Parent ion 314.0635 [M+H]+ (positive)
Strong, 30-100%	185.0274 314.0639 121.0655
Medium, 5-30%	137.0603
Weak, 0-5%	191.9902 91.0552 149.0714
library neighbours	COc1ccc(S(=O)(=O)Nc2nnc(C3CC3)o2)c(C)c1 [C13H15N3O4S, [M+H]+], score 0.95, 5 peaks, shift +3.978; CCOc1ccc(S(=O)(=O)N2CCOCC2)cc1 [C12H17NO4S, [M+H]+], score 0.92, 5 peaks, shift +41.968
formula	C12H15N3O3S2
precursor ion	C12H16N3O3S2+
fragments	185.0274 C8H9O3S+, 121.0655 C8H9O+
groups	methoxy, sulfonamide, benzene ring
smiles	n1nc(CC)sc1NS(=O)(=O)c1ccc(OC)cc1C
instrument	Bruker timsTOF Pro 2
collision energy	20 eV
ccs	169.3
